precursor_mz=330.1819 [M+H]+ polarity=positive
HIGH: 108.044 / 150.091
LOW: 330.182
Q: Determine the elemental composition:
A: C18H23N3O3
Q: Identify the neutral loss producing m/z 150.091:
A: C9H12N2O2
Q: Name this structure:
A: N-{1-[(6-PROPOXYPYRIDIN-3-YL)METHYL]PYRROLIDIN-3-YL}FURAN-3-CARBOXAMIDE
Q: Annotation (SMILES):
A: CCCOc1ccc(CN2CCC(NC(=O)c3ccoc3)C2)cn1
Q: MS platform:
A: Orbitrap ID-X
Q: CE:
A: NCE 30
